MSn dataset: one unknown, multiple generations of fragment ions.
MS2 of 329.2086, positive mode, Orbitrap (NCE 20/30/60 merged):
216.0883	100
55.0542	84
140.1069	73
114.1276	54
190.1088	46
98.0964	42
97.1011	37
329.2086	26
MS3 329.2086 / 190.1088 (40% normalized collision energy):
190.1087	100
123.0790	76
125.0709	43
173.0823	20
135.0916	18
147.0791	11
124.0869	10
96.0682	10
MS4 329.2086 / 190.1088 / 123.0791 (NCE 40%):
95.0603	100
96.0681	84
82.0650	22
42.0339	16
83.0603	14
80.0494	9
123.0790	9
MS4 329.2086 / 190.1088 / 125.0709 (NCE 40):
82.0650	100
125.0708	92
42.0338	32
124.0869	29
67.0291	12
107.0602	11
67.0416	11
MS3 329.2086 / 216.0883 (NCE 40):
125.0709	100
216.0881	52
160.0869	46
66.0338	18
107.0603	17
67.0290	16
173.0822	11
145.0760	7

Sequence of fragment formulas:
C17H25N6O+, minus C8H13NO gives C9H12N5+
C17H25N6O+, minus C7H15N gives C10H10N5O+
ADDUCT	[M+H]+
FORMULA	C17H24N6O
SMILES	Cc1cc(C)nc(-n2nccc2NC(=O)N2CC(C)CC2(C)C)n1
